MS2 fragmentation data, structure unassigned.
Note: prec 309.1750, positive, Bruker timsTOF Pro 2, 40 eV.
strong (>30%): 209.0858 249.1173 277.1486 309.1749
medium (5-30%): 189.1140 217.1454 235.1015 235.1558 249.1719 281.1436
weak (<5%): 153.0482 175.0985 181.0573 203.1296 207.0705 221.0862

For [M+H]+ the neutral molecule weighs 309.1750 - 1.0073 = 308.1677.
Filtering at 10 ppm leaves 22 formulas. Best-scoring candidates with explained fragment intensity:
C16H30Cl2O +1.1 ppm, 85%
C15H30ClO2P +1.7 ppm, 85%
C15H24N4OS +2.1 ppm, 99%
C14H26ClFN2O2 +3.4 ppm, 84%
C13H26FN2O3P +3.9 ppm, 84%
Fragment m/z 235.1558 (C12H19N4O+) is derivable from C15H24N4OS only; C16H30Cl2O lacks the atoms for it.
Fragment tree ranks C15H24N4OS first (+2.1 ppm, RDBE 6).
MS2 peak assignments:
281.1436 C13H21N4OS+, loss of ethylene (C2H4)
277.1486 C14H21N4S+, loss of methanol (CH4O)
249.1719 C13H21N4O+, loss of C2H4S
249.1173 C12H17N4S+, loss of C3H8O
235.1558 C12H19N4O+, loss of C3H6S
235.1015 C11H15N4S+, loss of C4H10O
217.1454 C12H17N4+, loss of C3H8OS
209.0858 C9H13N4S+, loss of C6H12O
189.1140 C10H13N4+, loss of C5H12OS
Annotated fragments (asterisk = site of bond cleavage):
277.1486 *C1CN(c2cc(N3CCSCC3)ncn2)CCC1C
249.1173 *C(C)CCN(*)c1cc(N2CCSCC2)ncn1
235.1015 *CCN(C*)c1cc(N2CCSCC2)ncn1
What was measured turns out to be COC1CN(c2cc(N3CCSCC3)ncn2)CCC1C, i.e. C15H24N4OS.
